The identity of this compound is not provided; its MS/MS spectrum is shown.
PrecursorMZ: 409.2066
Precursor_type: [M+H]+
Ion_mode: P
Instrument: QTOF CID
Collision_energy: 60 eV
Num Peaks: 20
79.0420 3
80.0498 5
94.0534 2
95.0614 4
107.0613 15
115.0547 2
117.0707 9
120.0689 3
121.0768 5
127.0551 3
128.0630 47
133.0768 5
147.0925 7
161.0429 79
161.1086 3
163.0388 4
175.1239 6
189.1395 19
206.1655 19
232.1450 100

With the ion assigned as [M+H]+, the free molecule has mass 409.2066 - 1.0073 = 408.1993.
Formula: C23H28N4OS, +2.3 ppm, RDBE 12 (one of 102 candidates at 10 ppm).
Proposed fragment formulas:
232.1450 C13H18N3O+, loss of C10H11NS
206.1655 C12H20N3+, loss of C11H9NOS
189.1395 C12H17N2+, loss of C11H12N2OS
175.1239 C11H15N2+, loss of C12H14N2OS
161.0429 C10H9S+, loss of C13H20N4O
147.0925 C9H11N2+, loss of C14H18N2OS
107.0613 C6H7N2+, loss of C17H22N2OS
This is 3-[1-(1-benzothiophen-2-yl)ethyl]-1-{2-[1-(pyridin-4-yl)piperidin-4-yl]ethyl}urea (C23H28N4OS): CC(NC(=O)NCCC1CCN(c2ccncc2)CC1)c1cc2ccccc2s1
